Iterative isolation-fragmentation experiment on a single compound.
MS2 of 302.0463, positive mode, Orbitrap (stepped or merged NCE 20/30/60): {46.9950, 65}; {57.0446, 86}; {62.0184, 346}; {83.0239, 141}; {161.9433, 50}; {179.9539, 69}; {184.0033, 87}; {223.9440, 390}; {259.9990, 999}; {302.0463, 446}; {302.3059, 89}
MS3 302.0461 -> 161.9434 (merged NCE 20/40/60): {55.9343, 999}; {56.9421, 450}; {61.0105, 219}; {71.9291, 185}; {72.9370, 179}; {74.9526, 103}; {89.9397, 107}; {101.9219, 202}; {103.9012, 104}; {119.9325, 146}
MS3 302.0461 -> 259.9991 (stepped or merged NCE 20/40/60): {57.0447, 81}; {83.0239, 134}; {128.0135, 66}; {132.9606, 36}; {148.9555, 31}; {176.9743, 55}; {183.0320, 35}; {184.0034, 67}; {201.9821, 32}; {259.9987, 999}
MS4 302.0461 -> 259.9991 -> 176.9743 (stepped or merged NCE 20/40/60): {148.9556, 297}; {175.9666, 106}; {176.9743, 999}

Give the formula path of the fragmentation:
C12H14Cl2N3O2+ -(C3H6)-> C9H8Cl2N3O2+
Adduct: [M+H]+
Formula: C12H13Cl2N3O2
Smiles: c1(Cl)cc(Cl)c(OC(C)C)cc1-n1c(C)n[nH]c1=O
